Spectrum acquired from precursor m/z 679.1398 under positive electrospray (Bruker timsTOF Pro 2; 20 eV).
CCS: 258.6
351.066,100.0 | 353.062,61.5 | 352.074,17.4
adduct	[2M+Na]+
formula	C13H17ClN4O2S
